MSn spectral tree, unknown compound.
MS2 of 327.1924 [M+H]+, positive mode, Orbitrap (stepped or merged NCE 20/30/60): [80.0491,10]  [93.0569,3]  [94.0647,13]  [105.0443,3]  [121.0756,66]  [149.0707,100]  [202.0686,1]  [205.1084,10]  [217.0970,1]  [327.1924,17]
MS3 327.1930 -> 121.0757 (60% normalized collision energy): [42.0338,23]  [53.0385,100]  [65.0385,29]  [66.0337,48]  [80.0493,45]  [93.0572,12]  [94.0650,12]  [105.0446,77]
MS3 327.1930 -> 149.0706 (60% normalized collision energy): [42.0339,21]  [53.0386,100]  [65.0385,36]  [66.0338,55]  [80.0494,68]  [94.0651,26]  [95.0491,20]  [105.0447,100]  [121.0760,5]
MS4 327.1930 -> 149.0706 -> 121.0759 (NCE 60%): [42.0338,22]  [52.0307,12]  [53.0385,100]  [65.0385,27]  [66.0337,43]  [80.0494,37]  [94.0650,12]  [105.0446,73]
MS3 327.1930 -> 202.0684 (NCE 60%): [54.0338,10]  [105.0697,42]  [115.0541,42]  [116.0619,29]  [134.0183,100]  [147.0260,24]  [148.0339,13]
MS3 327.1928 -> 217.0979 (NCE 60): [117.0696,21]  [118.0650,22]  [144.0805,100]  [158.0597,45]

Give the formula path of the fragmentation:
C17H23N6O+ -(C10H14N4O)-> C7H9N2+
C17H23N6O+ -(C9H14N4)-> C8H9N2O+ -(CO)-> C7H9N2+
Question: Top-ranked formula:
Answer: C17H22N6O
Question: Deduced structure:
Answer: Cn1ncc(C(=O)N2CCCC(c3ccnc(N)n3)C2)c1C1CC1
